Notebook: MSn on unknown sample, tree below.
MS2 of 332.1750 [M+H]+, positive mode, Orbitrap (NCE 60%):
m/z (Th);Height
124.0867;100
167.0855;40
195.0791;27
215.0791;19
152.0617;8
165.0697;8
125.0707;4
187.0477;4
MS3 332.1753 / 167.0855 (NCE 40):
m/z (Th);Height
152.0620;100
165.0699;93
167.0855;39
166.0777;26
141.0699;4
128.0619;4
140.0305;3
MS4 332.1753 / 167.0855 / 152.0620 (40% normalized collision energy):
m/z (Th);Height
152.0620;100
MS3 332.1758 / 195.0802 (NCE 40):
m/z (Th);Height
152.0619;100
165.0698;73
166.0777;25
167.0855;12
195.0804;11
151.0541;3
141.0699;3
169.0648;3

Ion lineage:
C21H22N3O+, minus C8H11N3O gives C13H11+, minus CH3 gives C12H8+
formula	C21H21N3O
smiles	c1ccccc1C(CC(=O)Nc1nc(C)cc(C)n1)c1ccccc1
